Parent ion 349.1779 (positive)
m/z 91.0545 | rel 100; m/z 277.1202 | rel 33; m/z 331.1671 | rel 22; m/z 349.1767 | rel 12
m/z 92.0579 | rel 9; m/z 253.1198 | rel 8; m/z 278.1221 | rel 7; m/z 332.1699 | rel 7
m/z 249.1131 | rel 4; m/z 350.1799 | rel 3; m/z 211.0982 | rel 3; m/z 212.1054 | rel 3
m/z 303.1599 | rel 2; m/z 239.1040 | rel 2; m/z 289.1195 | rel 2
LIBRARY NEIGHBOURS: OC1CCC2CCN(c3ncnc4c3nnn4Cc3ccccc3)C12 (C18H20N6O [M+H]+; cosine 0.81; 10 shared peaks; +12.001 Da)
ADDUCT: [M+H]+
CANDIDATE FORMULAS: C19H20N6O (+2.2 ppm), C10H23F3N6O4 (-7.7 ppm), C19H25FN2OS (+9.9 ppm); 54 CHNOPSFCl formulas within 10 ppm
FORMULA: C19H20N6O
FRAGMENTS: 331.1671 C19H19N6+, 277.1202 C15H13N6+, 91.0545 C7H7+
DIAGNOSTIC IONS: 91.0545 = benzyl/tropylium
SMILES: OC1C2CC3CN(c4ncnc5c4nnn5Cc4ccccc4)C1C3C2
NAME: 4-{3-benzyl-3H-[1,2,3]triazolo[4,5-d]pyrimidin-7-yl}-4-azatricyclo[4.2.1.0,3,7]nonan-2-ol
INSTRUMENT: Bruker timsTOF Pro 2
COLLISION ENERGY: 40 eV
CCS: 184.5
